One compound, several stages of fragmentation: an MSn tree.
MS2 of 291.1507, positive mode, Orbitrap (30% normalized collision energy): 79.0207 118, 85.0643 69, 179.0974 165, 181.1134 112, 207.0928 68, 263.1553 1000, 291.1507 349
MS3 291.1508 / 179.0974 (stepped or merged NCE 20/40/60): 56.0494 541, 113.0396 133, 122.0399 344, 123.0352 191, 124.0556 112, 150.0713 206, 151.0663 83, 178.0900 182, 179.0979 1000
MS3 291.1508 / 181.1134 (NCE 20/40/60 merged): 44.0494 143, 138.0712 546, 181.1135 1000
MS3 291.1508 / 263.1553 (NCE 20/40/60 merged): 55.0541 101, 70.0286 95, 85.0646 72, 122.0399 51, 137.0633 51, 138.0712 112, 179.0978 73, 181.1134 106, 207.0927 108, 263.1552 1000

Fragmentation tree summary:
C16H20FN2O2+, minus C6H8O2 gives C10H12FN2+
C16H20FN2O2+, minus C6H6O2 gives C10H14FN2+
C16H20FN2O2+, minus CO gives C15H20FN2O+
By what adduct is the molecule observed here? [M+H-H2O]+. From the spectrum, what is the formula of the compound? C16H21FN2O3. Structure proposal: CC(CC(=O)O)CC(=O)N1CCN(c2ccc(F)cc2)CC1.
